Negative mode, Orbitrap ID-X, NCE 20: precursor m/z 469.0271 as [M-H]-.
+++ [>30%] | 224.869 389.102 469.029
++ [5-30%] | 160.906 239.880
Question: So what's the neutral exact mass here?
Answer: 470.0333
Question: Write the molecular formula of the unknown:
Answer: C19H23BrN2O3S2
Question: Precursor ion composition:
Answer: C19H22BrN2O3S2-
Question: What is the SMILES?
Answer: Cc1ccccc1CNC(=O)C1(C)CCN(S(=O)(=O)c2ccc(Br)s2)CC1
Question: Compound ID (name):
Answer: 1-[(5-BROMOTHIOPHEN-2-YL)SULFONYL]-4-METHYL-N-[(2-METHYLPHENYL)METHYL]PIPERIDINE-4-CARBOXAMIDE
